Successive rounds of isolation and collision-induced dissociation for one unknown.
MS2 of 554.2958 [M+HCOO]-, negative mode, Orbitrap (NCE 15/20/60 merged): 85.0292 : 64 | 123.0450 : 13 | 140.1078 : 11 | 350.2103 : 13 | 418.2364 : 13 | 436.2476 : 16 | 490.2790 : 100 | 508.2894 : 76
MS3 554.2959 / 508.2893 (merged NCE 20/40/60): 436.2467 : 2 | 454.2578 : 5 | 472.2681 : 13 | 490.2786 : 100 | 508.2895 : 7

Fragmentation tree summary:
C28H44NO10-, minus CH2O2 gives C27H42NO8-
Top-ranked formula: C27H43NO8. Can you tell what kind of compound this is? Lipids and lipid-like molecules > Steroids and steroid derivatives > Steroidal alkaloids. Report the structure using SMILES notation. CC1CCC2N(C1)CC1C(C(O)C(O)C3(O)C1CC14OC5(O)C(O)CCC1(C)C5CC(O)C34)C2(C)O. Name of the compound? Germine. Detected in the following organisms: Veratrum dahuricum, Veratrum album, Veratrum viride, among others.
